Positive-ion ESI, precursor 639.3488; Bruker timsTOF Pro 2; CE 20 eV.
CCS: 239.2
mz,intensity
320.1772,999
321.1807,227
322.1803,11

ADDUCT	[2M+H]+
FORMULA	C17H22FN3O2
